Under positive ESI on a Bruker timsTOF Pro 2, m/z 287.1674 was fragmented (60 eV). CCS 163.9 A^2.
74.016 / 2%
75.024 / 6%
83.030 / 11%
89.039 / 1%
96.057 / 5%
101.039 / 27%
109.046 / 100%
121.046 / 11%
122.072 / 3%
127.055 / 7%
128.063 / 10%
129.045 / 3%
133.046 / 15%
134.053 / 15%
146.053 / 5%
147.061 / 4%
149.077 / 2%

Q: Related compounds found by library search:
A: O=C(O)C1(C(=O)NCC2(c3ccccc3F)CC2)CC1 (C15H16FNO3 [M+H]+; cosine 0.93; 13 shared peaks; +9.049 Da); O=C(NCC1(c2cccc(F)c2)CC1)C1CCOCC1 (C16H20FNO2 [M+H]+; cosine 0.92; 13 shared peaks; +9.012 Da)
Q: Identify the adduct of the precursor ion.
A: [M+H]+
Q: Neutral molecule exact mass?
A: 286.1594
Q: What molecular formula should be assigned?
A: C16H19FN4
Q: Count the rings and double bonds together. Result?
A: 9
Q: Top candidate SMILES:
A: Fc1ccccc1C1(CNC2CCc3ncnn3C2)CC1
Q: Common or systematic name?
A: N-{[1-(2-fluorophenyl)cyclopropyl]methyl}-5H,6H,7H,8H-[1,2,4]triazolo[1,5-a]pyridin-6-amine
